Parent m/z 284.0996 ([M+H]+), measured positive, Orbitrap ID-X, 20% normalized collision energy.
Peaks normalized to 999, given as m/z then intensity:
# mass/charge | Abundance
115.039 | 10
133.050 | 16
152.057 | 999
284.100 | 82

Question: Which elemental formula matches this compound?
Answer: C10H13N5O5
Question: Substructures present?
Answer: alcohol, imidazole, pyrimidine
Question: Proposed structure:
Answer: Nc1[nH]c(=O)nc2c1ncn2C1OC(CO)C(O)C1O
Question: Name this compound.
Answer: isoguanosine
